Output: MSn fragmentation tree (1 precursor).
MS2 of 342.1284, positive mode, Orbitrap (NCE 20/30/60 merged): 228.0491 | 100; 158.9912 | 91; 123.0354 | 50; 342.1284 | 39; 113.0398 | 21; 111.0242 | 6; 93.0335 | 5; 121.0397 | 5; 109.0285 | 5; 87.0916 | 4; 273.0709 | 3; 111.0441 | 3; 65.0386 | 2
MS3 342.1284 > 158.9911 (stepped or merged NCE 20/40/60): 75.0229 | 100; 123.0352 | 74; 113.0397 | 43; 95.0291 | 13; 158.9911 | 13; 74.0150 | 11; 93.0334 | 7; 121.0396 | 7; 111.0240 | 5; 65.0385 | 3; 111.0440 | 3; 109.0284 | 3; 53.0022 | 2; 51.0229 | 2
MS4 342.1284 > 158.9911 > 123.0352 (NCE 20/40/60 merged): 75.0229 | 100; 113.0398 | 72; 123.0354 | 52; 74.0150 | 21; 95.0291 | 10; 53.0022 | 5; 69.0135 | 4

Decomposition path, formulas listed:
C15H21FN3O3S+ -(C9H17N3O)-> C6H4FO2S+
adduct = [M+H]+
formula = C15H20FN3O3S
smiles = c1ccc(S(=O)(=O)N2CCCC2C(=O)N2CCNCC2)c(F)c1
